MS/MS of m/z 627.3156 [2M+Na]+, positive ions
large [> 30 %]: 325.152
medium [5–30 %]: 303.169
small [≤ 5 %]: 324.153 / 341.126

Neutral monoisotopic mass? 302.1630. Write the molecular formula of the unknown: C17H22N2O3. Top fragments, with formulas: 325.152 C17H22N2NaO3+. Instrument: Bruker timsTOF Pro 2. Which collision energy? 20 eV. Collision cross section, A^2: 242.0.
